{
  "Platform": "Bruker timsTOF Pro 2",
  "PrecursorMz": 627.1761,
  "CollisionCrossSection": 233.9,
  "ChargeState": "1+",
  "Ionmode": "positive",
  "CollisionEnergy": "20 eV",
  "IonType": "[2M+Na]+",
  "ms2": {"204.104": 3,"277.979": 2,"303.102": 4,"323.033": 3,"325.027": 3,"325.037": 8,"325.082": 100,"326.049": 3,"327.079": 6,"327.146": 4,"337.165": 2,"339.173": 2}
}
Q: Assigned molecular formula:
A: C12H18N2O5S
